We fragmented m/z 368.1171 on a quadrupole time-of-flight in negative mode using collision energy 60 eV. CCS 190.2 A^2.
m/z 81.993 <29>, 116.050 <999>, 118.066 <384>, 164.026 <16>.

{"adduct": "[M-H]-", "neutral_mass": "369.1244", "formula": "C20H20ClN3O2", "groups": "amide, urea, benzene ring, aryl chloride", "smiles": "O=C(NCC(=O)N1CCc2ccccc21)N1CCc2cc(Cl)ccc2C1"}
